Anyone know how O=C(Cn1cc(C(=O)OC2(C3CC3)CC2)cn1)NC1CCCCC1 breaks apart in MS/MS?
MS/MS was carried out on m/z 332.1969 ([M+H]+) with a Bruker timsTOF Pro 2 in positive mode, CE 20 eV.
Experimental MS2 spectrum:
81.070 : 0.17 C6H9+
170.057 : 0.26 C6H8N3O3+
206.129 : 0.18 C11H16N3O+
234.124 : 0.48 C12H16N3O2+
250.119 : 0.35 C12H16N3O3+
252.135 : 0.40 C12H18N3O3+
288.208 : 0.24 C17H26N3O+
332.197 : 1.00 C18H26N3O3+
